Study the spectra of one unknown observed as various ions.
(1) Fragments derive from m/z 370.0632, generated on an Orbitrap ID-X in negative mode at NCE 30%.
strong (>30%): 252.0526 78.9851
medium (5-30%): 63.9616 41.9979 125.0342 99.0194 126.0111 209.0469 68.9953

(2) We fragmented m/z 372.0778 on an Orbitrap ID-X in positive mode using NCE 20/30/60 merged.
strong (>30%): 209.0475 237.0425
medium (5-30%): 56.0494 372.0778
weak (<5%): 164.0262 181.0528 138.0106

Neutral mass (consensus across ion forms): 371.0705 from 370.0632 as [M-H]-; 371.0705 from 372.0778 as [M+H]+
1. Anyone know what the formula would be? C15H18ClN3O4S
2. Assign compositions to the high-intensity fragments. from the [M-H]- precursor, 126.0111 C6H5ClN-, 99.0194 C3H3N2O2-, 41.9979 CNO-
3. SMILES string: O=C(CN1CCN(c2cccc(Cl)c2)C1=O)NC1CCS(=O)(=O)C1
